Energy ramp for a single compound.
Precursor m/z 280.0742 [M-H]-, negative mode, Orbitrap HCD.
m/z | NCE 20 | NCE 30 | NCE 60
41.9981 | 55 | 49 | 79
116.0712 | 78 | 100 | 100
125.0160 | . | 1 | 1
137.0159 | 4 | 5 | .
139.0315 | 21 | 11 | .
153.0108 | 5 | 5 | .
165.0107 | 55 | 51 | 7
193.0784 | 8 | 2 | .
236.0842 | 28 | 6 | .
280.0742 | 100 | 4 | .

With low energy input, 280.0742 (C14H15ClNO3-) is the prominent product ion; with high energy input, 116.0712 (C5H10NO2-) is.
{"fragments": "236.0842 C13H15ClNO-, 165.0107 C9H6ClO-, 139.0315 C8H8Cl-, 116.0712 C5H10NO2-, 41.9981 CNO-", "formula": "C14H16ClNO3", "smiles": "c1cc2c(cc1Cl)C(C(=O)NC(C(=O)O)C(C)C)C2"}
